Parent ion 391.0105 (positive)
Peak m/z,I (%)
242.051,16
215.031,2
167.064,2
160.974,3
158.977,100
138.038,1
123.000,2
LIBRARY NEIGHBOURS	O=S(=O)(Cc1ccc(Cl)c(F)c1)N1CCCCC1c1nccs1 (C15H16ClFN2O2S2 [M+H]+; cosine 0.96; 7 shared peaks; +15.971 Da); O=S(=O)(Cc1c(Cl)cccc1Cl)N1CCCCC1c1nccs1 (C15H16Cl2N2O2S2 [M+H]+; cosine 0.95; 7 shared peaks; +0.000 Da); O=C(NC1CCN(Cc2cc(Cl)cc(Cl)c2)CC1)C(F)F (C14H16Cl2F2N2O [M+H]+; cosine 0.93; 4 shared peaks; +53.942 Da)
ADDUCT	[M+H]+
CANDIDATE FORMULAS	C15H16Cl2N2O2S2 (+0.5 ppm), C16H5F3N4O3S (-0.6 ppm), C9H16ClF4N2O2PS2 (+4.3 ppm); 240 CHNOPSFCl formulas within 10 ppm
FORMULA	C15H16Cl2N2O2S2
RDBE	8
SMILES	O=S(=O)(Cc1ccc(Cl)c(Cl)c1)N1CCCCC1c1nccs1
INSTRUMENT	Bruker timsTOF Pro 2
COLLISION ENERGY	40 eV
CCS	179.4
